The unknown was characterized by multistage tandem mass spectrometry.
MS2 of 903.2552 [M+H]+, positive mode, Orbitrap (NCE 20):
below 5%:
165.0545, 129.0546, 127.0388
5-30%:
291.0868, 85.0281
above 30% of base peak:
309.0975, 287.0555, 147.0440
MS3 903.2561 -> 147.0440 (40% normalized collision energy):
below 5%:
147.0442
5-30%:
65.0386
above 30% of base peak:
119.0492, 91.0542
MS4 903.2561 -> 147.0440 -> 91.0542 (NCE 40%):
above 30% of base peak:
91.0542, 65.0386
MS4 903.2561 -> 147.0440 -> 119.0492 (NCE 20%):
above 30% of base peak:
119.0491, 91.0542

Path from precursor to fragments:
C42H47O22+ -(C33H40O20)-> C9H7O2+ -(C2O2)-> C7H7+
C42H47O22+ -(C33H40O20)-> C9H7O2+ -(CO)-> C8H7O+
Q: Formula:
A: C42H46O22
Q: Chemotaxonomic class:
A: Phenylpropanoids and polyketides > Flavonoids > Flavonoid glycosides
Q: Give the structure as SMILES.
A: CC1OC(OC2C(Oc3c(-c4ccc(O)cc4)oc4cc(OC5OC(CO)C(O)C(O)C5OC(=O)C=Cc5ccc(O)cc5)cc(O)c4c3=O)OC(CO)C(O)C2O)C(O)C(O)C1O
